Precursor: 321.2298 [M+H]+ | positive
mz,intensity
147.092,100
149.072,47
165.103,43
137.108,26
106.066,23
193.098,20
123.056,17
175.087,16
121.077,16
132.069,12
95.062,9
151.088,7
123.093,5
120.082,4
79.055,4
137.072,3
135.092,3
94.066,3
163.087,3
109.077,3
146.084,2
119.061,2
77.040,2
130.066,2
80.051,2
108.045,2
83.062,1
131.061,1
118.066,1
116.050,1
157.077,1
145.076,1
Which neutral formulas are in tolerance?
C14H29FN4O3 (+0.5 ppm), C15H33N2O3P (-1.1 ppm), C16H33ClN2O2 (-1.7 ppm), C17H28N4O2 (+4.1 ppm), C17H36OS2 (+5.5 ppm); 12 CHNOPSFCl formulas within 10 ppm
State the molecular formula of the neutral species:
C17H28N4O2
Fragmentation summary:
193.098 C10H13N2O2+, 175.087 C10H11N2O+, 165.103 C9H13N2O+, 149.072 C8H9N2O+, 147.092 C9H11N2+, 137.108 C8H13N2+, 123.056 C6H7N2O+, 106.066 C7H8N+
Elucidated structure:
n1(C)cc(C(=O)N2CCN(CC)CC2C)c(C2CCOCC2)n1
Instrument:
Bruker timsTOF Pro 2
Energy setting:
40 eV
